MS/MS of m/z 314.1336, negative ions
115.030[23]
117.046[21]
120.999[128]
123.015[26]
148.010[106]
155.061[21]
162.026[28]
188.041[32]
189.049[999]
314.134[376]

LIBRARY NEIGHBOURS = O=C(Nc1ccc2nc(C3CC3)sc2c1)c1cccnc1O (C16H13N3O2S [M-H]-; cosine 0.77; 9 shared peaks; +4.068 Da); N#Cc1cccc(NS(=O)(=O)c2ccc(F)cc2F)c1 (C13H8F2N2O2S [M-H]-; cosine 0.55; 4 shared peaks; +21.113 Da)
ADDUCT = [M-H]-
NEUTRAL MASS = 315.1405
FORMULA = C17H21N3OS
RDBE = 9
GROUPS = amide, secondary amine, benzene ring, pyrrolidine, thiazole
SMILES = O=C(CCC1CCNC1)Nc1ccc2nc(C3CC3)sc2c1
INSTRUMENT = Orbitrap ID-X, MSn scans merged into one pseudo-MS2
COLLISION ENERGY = stepped or merged NCE 20/40/45/60
